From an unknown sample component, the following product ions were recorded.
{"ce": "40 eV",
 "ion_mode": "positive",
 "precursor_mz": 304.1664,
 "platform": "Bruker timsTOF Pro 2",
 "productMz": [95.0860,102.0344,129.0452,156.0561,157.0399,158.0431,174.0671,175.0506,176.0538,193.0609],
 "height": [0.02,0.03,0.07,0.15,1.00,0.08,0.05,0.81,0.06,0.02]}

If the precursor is [M+H]+, then M = 304.1664 - 1.0073 = 303.1591 Da.
20 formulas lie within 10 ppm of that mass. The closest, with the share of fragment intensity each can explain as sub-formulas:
C8H23ClFN7O2 +1.8 ppm, 81%
C16H21N3O3 +2.7 ppm, 94%
C12H25F3NO2P +5.4 ppm, 86%
C14H18FN7 -5.4 ppm, 55%
Selected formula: C16H21N3O3 (error +2.7 ppm, RDBE 8).
Can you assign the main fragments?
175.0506 C9H7N2O2+, loss of C7H15NO
174.0671 C9H8N3O+, loss of C7H14O2
157.0399 C9H5N2O+, loss of C7H17NO2
156.0561 C9H6N3+, loss of C7H16O3
129.0452 C8H5N2+, loss of C8H17NO3
Structural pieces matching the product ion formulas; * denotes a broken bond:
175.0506 *C(=O)c1cccc2[nH]c(CO)nc12
174.0671 *Cc1nc2c(C(=O)N*)cccc2[nH]1
157.0399 *Cc1nc2c(C(*)=O)cccc2[nH]1
129.0452 *Cc1nc2c(*)cccc2[nH]1
Identified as O=C(NC1CCC(CO)CC1)c1cccc2[nH]c(CO)nc12 (molecular formula C16H21N3O3).
